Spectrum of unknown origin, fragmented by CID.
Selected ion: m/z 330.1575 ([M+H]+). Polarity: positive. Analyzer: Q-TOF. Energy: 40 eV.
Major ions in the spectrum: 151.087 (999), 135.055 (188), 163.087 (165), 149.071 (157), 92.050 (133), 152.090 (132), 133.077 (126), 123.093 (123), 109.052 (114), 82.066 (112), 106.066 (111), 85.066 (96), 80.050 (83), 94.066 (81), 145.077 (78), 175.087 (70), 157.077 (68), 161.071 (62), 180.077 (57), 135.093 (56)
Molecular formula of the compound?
C16H19N5O3
Putative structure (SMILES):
Cc1cnc2c(c1)N(C(=O)c1cn(CC3(C)COC3)nn1)CCO2
